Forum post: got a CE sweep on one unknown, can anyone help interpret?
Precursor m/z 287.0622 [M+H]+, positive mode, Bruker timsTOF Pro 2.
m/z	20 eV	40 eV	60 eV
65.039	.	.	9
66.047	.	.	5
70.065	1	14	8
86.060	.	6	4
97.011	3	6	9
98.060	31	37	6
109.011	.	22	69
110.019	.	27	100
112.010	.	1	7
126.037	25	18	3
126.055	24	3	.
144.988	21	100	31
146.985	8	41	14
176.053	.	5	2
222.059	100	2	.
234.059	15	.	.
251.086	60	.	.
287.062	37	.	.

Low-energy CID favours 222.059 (C11H12NO2S+), whereas high-energy CID favours 110.019 (C6H6S+).
Question: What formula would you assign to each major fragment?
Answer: 251.086 C12H15N2O2S+; 234.059 C12H12NO2S+; 222.059 C11H12NO2S+; 144.988 C6H6ClS+; 126.055 C6H8NO2+; 126.037 C6H8NS+; 110.019 C6H6S+; 109.011 C6H5S+
Question: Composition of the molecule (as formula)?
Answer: C12H15ClN2O2S
Question: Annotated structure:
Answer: O=C1CCC(C(=O)NCCc2ccc(Cl)s2)CN1
